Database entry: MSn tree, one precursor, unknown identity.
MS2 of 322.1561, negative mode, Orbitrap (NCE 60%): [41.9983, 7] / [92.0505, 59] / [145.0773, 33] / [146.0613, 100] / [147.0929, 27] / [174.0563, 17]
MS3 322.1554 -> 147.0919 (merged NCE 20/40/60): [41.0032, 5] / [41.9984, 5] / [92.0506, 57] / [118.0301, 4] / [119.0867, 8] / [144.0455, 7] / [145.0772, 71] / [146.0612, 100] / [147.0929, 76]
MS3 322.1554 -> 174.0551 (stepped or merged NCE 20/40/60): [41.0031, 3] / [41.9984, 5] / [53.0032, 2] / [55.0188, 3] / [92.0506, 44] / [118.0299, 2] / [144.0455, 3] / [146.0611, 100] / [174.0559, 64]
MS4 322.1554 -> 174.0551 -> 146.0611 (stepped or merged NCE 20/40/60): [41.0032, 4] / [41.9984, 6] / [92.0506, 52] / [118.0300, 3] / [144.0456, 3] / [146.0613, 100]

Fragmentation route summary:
C19H20N3O2- -(C10H9NO2)-> C9H11N2-
C19H20N3O2- -(C9H12N2)-> C10H8NO2- -(CO)-> C9H8NO-
ADDUCT: [M-H]-
FORMULA: C19H21N3O2
SMILES: CC(=NNC(=O)CCC(=O)Nc1ccccc1)c1ccc(C)cc1
NAME: 4-{2-[1-(4-methylphenyl)ethylidene]hydrazino}-4-oxo-N-phenylbutanamide
